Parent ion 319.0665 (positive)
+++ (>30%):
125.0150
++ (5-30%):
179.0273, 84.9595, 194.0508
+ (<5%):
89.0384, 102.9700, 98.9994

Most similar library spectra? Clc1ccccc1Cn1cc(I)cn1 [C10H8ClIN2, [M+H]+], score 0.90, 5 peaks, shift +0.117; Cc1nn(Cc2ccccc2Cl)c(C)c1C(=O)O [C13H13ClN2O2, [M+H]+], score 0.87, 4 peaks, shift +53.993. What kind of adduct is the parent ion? [M+H]+. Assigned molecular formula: C16H15ClN2OS. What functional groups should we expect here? methoxy; thioether; benzene ring; imidazole; aryl chloride. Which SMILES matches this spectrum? COc1ccc2c(c1)nc(SCc1ccc(Cl)cc1)n2C. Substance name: 2-[(4-chlorophenyl)methylthio]-5-methoxy-1-methylbenzimidazole. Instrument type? Orbitrap ID-X. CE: NCE 60%.
